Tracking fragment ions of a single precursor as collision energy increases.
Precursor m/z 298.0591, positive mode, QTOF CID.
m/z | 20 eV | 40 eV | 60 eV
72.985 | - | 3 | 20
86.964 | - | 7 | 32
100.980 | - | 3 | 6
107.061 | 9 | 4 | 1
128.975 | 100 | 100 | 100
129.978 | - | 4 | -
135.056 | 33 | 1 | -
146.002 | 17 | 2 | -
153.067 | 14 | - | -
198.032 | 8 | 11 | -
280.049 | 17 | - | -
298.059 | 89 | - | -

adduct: [M+H]+
fragments: 280.049 C12H11ClN3O3+; 198.032 C9H9ClNO2+; 153.067 C7H9N2O2+; 146.002 C5H5ClNO2+; 128.975 C5H2ClO2+; 72.985 C3H2Cl+
formula: C12H12ClN3O4
smiles: O=C(NC1COCC1Oc1cn[nH]c1)c1ccoc1Cl
